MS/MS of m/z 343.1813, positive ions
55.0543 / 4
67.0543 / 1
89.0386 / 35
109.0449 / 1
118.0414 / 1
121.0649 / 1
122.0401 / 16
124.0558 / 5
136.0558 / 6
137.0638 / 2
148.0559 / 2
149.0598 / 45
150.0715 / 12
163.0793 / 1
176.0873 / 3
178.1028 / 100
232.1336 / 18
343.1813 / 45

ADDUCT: [M+H]+
CANDIDATE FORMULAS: C12H27FN4O4S (+0.9 ppm), C20H23FN2O2 (-1.0 ppm), C13H23FN8S (-3.0 ppm), C14H29Cl2FN4 (-3.8 ppm); 23 CHNOPSFCl formulas within 5 ppm
FORMULA: C20H23FN2O2
SMILES: COCc1ccc(C(=O)NC2CCCN(c3ccccc3F)C2)cc1
INSTRUMENT: Orbitrap ID-X
COLLISION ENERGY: NCE 20/30/60 merged
